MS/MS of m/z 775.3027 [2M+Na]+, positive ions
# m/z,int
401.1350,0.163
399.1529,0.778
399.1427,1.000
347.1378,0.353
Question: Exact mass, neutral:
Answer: 376.1554
Question: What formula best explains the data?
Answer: C20H25ClN2O3
Question: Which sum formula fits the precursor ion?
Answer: C40H50Cl2N4NaO6+
Question: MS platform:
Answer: Bruker timsTOF Pro 2
Question: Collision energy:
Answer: 20 eV
Question: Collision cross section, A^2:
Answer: 257.0
